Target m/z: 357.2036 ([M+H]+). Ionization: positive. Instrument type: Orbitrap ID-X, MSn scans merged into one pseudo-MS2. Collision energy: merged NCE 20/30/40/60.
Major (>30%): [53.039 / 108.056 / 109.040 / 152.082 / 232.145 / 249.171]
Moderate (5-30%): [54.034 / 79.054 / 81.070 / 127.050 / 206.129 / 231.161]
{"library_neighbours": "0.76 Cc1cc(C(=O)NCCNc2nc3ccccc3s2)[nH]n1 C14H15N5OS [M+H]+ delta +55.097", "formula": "C18H24N6O2", "fragments": "232.145 C13H18N3O+; 152.082 C7H10N3O+; 108.056 C5H6N3+", "smiles": "Cc1cn[nH]c1C(=O)N1CCN(C(=O)c2[nH]ncc2C)C2CCCCC21"}
